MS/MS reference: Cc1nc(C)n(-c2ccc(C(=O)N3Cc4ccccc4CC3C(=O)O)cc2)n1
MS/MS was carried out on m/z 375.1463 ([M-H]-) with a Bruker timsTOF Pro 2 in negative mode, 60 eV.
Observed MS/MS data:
mz 96.0573, i 100, ann C4H6N3-; mz 156.0456, i 4, ann C10H6NO-; mz 157.0645, i 5; mz 158.0609, i 4, ann C10H8NO-; mz 172.0888, i 54, ann C10H10N3-
